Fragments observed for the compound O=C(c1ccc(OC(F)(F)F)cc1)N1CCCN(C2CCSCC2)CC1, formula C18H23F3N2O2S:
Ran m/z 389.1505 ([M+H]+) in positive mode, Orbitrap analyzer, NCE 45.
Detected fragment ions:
    389.1497: 8
    289.1158: 7
    274.1049: 4
    272.0892: 5
    258.0734: 4
    246.0734: 60
    189.0156: 100
    158.0996: 3
    156.0839: 13
    101.0418: 62
    99.0915: 2
    67.0541: 18
    58.9949: 20
    58.0650: 4
    56.0494: 2
